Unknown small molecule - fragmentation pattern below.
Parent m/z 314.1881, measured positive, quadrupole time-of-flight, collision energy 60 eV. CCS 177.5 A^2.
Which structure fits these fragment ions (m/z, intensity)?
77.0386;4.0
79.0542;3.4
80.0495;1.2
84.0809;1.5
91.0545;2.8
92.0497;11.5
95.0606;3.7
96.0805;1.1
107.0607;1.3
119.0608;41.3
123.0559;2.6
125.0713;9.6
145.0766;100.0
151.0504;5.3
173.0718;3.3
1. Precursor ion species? [M+H]+
2. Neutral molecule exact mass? 313.1790
3. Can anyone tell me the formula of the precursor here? C18H24N3O2+
4. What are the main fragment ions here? 145.0766 C9H9N2+, 119.0608 C7H7N2+, 92.0497 C6H6N+, 79.0542 C6H7+, 77.0386 C6H5+
5. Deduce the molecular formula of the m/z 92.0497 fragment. C6H6N+
6. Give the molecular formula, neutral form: C18H23N3O2
7. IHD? 9
8. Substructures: amide, alcohol, pyridine, piperidine, imidazole
9. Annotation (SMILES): Cc1cccn2cc(CC(=O)N3CCC(O)CC34CCC4)nc12
10. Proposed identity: 1-{8-hydroxy-5-azaspiro[3.5]nonan-5-yl}-2-{8-methylimidazo[1,2-a]pyridin-2-yl}ethan-1-one
